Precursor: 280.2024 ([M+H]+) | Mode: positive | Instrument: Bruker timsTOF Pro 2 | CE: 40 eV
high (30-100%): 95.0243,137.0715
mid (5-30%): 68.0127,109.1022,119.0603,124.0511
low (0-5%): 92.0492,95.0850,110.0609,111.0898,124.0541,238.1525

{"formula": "C15H25N3O2", "smiles": "CCCn1cc(C(=O)NCC2(O)CCCC2(C)C)cn1", "name": "N-[(1-hydroxy-2,2-dimethylcyclopentyl)methyl]-1-propyl-1H-pyrazole-4-carboxamide"}
